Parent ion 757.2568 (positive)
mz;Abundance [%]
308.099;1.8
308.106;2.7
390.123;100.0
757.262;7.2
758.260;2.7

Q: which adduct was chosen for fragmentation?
[2M+Na]+
Which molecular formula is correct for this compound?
C20H18FN3O3
Q: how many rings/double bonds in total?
13
Substructures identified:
ester; methoxy; benzene ring; aryl fluoride
What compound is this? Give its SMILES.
COC(=O)c1ccc(NC(C)c2ccc(Oc3ccccc3)c(F)c2)nn1
Instrument:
Bruker timsTOF Pro 2
Collision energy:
20 eV
Collision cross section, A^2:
262.3
